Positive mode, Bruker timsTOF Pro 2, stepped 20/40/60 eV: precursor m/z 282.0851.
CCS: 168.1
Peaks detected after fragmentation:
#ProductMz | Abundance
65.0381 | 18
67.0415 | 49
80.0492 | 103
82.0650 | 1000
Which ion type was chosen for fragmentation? [M+H]+. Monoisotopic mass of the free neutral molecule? 281.0776. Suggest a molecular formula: C13H10F3N3O. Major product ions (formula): 82.0650 C5H8N+; 80.0492 C5H6N+; 67.0415 C4H5N+. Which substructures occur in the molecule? secondary amine; benzene ring; piperidine; pyrrolidine; aryl fluoride. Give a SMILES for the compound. Fc1cc(-c2noc(C3NCC4CC43)n2)cc(F)c1F.
